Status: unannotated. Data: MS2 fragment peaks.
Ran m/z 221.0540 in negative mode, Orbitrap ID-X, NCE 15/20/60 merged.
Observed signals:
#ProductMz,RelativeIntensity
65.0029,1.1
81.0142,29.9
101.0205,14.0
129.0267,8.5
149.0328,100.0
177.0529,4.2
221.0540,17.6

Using [M-H]-, the arithmetic 221.0540 + 1.0073 gives 222.0613 Da for M.
Accurate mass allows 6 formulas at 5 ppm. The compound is C8H9F3N2O2 (-1.5 ppm, 4 rings plus double bonds).
Identify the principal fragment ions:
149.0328 C5H4F3N2-, loss of C3H4O2
129.0267 C5H3F2N2-, loss of C3H5FO2
Fragmentation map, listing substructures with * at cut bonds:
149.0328 *n1nc(C(F)(F)F)cc1C
Conclusion: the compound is Cc1cc(C(F)(F)F)nn1CCC(=O)O, formula C8H9F3N2O2.
Be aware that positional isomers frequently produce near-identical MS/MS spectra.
